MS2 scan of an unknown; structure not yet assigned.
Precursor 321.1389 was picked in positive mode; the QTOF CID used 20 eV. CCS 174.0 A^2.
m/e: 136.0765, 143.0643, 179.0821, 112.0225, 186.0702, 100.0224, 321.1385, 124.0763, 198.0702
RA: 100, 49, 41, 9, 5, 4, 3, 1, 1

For [M+H]+ the neutral molecule weighs 321.1389 - 1.0073 = 320.1316.
Within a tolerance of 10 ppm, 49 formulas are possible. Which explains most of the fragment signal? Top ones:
C15H20N4O2S +2.9 ppm, 100%
C10H21ClN8S +5.6 ppm, 100%
C17H18F2N2O2 -6.3 ppm, 100%
C12H18F2N4O4 +6.3 ppm, 100%
Candidates C15H20N4O2S and C10H21ClN8S share identical fragment coverage; final call C15H20N4O2S (+2.9 ppm, RDBE 8).
Explained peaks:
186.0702 C7H12N3OS+, loss of C8H9NO
179.0821 C9H11N2O2+, loss of C6H10N2S
143.0643 C6H11N2S+, loss of C9H10N2O2
136.0765 C8H10NO+, loss of C7H11N3OS
112.0225 C5H6NS+, loss of C10H15N3O2
Each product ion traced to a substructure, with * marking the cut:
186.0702 *NC(=O)N(C)Cc1cnc(C)s1
179.0821 *C(=O)NCc1c(C)cc(C)[nH]c1=O
143.0643 *N(C)Cc1cnc(C)s1
136.0765 *Cc1c(C)cc(C)[nH]c1=O
Name: 1-[(4,6-dimethyl-2-oxo-1,2-dihydropyridin-3-yl)methyl]-3-methyl-3-[(2-methyl-1,3-thiazol-5-yl)methyl]urea; Formula: C15H20N4O2S; SMILES: Cc1cc(C)c(CNC(=O)N(C)Cc2cnc(C)s2)c(=O)[nH]1
